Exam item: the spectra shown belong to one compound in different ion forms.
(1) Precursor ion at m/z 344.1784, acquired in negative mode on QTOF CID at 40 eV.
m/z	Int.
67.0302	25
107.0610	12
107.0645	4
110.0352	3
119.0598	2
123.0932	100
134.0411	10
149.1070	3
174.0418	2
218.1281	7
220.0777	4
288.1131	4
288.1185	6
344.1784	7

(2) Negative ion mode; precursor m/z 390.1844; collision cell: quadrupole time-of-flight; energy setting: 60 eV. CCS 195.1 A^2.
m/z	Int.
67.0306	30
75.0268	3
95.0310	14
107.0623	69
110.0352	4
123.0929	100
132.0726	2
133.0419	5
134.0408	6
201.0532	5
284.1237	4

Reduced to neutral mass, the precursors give 345.1857 from 344.1784 as [M-H]-, 345.1862 from 390.1844 as [M+HCOO]-.
Q: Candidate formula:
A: C19H24FN3O2
Q: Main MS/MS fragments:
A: from the [M+HCOO]- precursor, 134.0408 C8H5FN-, 123.0929 C7H11N2-, 110.0352 C4H4N3O-, 95.0310 C6H4F-, 67.0306 C3H3N2-
Q: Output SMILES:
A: c1c(C(=O)NC2(c3cccc(F)c3)CCOCC2)cnn1C(C)(C)C
